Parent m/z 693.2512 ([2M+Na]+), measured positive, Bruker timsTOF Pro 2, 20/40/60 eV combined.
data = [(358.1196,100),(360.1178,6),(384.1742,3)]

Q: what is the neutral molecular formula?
C16H21N3O3S
